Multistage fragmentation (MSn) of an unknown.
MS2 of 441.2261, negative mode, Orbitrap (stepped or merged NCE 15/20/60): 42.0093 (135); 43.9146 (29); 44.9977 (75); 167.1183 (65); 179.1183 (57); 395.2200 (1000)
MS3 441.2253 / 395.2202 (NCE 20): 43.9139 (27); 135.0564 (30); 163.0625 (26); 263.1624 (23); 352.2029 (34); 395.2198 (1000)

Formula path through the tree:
C22H29N6O4-, minus CH2O2 gives C21H27N6O2-
Which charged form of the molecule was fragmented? [M+HCOO]-. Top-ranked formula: C21H28N6O2. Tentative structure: O=C(NC1CCN(C(=O)CCc2ccccc2)CC1)C1CCc2nnnn2CC1. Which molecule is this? N-[1-(3-phenylpropanoyl)piperidin-4-yl]-5H,6H,7H,8H,9H-[1,2,3,4]tetrazolo[1,5-a]azepine-7-carboxamide.
